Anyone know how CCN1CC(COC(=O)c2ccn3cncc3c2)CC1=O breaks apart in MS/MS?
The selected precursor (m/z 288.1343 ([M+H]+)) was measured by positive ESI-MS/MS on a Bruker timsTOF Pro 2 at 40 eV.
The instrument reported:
{"mz": [163.0505,145.0401,136.0397,120.0448,117.0450,108.0446,92.0497,80.0493],
 "intensity": [72,17,100,4,9,6,4,4]}
CCS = 168.0
